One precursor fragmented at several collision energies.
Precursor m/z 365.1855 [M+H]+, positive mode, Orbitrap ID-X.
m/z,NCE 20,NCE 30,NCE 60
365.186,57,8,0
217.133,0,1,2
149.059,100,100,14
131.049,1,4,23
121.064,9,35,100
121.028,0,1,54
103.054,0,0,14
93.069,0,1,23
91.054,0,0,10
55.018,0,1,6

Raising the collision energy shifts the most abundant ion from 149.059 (C9H9O2+) to 121.064 (C8H9O+).
- Main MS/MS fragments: 149.059 C9H9O2+; 131.049 C9H7O+; 121.064 C8H9O+; 121.028 C7H5O2+; 103.054 C8H7+; 93.069 C7H9+
- Chemical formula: C22H24N2O3
- Which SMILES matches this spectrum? CCOc1ccccc1C(=O)Nc1ccc2c(c1)CCCN2C(=O)C1CC1
